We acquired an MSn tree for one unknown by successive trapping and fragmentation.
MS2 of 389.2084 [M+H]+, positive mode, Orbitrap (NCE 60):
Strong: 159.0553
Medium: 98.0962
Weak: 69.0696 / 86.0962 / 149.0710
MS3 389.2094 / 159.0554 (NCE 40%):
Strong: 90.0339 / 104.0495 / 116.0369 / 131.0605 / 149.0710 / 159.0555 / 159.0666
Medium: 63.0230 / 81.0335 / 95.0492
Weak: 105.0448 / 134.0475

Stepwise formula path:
C22H25N6O+, minus C13H18N4 gives C9H7N2O+
formula: C22H24N6O
class: Benzimidazoles
smiles: CC1CCCN1Cc1nc2ccc(NC(=O)c3ccc4c(cnn4C)c3)cc2[nH]1
